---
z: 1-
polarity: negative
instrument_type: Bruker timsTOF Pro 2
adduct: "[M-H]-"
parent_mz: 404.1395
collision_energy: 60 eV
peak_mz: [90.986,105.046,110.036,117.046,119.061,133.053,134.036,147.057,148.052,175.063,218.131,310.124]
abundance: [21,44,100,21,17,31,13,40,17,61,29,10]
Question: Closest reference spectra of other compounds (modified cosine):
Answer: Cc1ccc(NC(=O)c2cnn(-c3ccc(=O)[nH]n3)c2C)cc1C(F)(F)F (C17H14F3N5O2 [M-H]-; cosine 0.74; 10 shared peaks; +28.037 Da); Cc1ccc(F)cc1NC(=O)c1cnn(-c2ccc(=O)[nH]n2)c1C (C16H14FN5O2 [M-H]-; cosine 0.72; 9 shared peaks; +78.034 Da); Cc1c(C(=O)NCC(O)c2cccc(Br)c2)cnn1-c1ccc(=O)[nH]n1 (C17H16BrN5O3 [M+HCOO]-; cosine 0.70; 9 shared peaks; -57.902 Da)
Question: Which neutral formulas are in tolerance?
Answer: C18H23N5O4S (-0.7 ppm), C13H27NO13 (-3.6 ppm), C12H25F2N5O6S (-6.4 ppm), C11H23F3N7O4P (-8.3 ppm); 135 CHNOPSFCl formulas within 10 ppm
Question: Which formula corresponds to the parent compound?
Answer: C18H23N5O4S
Question: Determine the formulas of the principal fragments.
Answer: 310.124 C14H20N3O3S-; 218.131 C12H16N3O-; 175.063 C8H7N4O-; 148.052 C7H6N3O-; 147.057 C8H7N2O-; 134.036 C6H4N3O-; 133.053 C6H5N4-; 90.986 C2H3O2S-
Question: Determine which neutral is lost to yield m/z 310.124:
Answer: C4H2N2O
Question: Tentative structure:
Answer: Cc1c(C(=O)N2CCS(=O)(=O)C3(CCCCC3)C2)cnn1-c1ccc(=O)[nH]n1
